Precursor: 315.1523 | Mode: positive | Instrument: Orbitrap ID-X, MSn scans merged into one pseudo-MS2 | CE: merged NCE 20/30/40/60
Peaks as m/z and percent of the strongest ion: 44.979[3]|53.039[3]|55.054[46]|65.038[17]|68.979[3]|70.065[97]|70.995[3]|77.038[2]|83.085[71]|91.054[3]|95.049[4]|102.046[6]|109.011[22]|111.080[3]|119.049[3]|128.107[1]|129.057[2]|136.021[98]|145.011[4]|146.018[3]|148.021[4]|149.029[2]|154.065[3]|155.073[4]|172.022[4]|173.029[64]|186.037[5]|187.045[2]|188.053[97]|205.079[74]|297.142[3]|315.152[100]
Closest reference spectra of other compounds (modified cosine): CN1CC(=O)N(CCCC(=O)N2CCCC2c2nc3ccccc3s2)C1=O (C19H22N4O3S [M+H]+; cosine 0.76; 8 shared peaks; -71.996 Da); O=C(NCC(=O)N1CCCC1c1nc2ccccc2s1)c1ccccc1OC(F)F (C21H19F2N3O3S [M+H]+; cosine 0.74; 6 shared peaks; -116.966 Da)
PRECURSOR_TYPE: [M+H]+
What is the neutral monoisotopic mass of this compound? 314.1453
Which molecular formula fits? C18H22N2OS
Which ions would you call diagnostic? 70.065 = pyrrolinium (proline/pyrrolidine immonium)
Translate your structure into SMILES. O=C(C1CCCCC1)N1CCCC1c1nc2ccccc2s1
